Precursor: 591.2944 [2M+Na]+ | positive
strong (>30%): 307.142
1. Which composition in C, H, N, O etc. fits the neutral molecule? C17H20N2O2
2. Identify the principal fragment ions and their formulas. 307.142 C17H20N2NaO2+
3. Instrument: Bruker timsTOF Pro 2
4. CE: 40 eV
5. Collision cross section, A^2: 235.9
